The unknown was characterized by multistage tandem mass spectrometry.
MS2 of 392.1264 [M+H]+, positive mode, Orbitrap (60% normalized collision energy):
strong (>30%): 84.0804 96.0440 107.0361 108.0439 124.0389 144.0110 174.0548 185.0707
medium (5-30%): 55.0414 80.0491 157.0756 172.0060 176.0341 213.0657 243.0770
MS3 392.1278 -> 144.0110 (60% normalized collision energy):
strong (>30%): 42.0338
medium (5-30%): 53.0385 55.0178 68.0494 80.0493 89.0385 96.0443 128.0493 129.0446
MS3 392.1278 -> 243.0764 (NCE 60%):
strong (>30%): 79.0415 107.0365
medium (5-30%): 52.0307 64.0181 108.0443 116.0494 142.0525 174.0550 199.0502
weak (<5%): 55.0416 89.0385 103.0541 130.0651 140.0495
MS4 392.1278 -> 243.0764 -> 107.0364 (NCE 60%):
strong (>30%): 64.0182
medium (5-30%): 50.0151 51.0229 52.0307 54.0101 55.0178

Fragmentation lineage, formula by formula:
C18H22N3O5S+ -(C13H16N2O3)-> C5H6NO2S+
C18H22N3O5S+ -(C5H11NO2S)-> C13H11N2O3+ -(C7H6NO2)-> C6H5NO+
FORMULA	C18H21N3O5S
SMILES	Cn1cc(S(=O)(=O)N2CCCCC2)cc1C(=O)Nc1ccc2c(c1)OCO2
